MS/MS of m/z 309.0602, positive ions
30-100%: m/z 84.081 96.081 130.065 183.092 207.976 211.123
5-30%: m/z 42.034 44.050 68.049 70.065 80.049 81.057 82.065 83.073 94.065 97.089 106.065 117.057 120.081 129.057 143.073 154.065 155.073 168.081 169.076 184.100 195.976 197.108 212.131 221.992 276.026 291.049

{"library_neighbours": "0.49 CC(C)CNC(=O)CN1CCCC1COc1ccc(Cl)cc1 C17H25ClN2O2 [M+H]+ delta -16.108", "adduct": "[M+H]+", "formula": "C14H17BrN2O", "fragments": "212.131 C14H16N2+, 211.123 C14H15N2+, 207.976 C9H7BrN+, 183.092 C12H11N2+, 130.065 C9H8N+, 96.081 C6H10N+, 84.081 C5H10N+, 44.050 C2H6N+", "name": "(S)-(5-bromo-1H-indol-3-yl)((R)-1-methylpyrrolidin-2-yl)methanol", "smiles": "CN1CCCC1C(O)c1c[nH]c2ccc(Br)cc12", "instrument": "Orbitrap ID-X", "collision_energy": "NCE 60%"}
